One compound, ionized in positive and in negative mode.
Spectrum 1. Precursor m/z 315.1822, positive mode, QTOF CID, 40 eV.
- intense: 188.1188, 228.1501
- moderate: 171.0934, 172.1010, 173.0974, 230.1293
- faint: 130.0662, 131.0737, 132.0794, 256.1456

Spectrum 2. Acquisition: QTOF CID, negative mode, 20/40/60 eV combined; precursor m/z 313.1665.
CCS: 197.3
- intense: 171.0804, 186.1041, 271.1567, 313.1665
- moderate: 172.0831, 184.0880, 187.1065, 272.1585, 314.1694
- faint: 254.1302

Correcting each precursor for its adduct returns 314.1749 from 315.1822 as [M+H]+, 314.1738 from 313.1665 as [M-H]-.
Q: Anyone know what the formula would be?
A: C17H22N4O2
Q: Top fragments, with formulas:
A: from the [M+H]+ precursor, 228.1501 C14H18N3+; 188.1188 C11H14N3+; 172.1010 C11H12N2+; 171.0934 C11H11N2+
Q: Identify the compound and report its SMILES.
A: CC(=O)NC(C)(C)C(=O)Nc1cc(-c2ccccc2C)nn1C
